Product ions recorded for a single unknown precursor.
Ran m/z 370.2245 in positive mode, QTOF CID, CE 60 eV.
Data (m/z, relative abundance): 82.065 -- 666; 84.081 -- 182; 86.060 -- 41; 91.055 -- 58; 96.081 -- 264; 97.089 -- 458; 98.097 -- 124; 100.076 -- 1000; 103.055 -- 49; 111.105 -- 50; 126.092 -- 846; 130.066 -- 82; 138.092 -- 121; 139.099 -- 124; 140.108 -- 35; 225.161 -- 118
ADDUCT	[M+H]+
FORMULA	C20H27N5O2
SMILES	O=C(Cn1cc(-c2ccccc2)nn1)N1CCCCC1CN1CCOCC1
